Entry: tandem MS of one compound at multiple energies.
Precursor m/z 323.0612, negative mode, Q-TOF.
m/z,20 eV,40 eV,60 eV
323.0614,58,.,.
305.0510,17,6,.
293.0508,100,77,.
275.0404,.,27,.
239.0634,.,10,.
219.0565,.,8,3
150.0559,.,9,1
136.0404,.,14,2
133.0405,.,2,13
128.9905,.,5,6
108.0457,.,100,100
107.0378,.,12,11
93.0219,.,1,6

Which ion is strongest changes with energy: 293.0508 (C14H11ClFN2O2-) at the low end, 108.0457 (C6H6NO-) at the high end.
Identify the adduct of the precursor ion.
[M-H]-
What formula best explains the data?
C15H14ClFN2O3
Putative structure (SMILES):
Cc1cc(=O)c(C(=O)NC(CO)c2ccc(Cl)c(F)c2)c[nH]1
Q: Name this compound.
N-[1-(4-chloro-3-fluorophenyl)-2-hydroxyethyl]-6-methyl-4-oxo-1,4-dihydropyridine-3-carboxamide
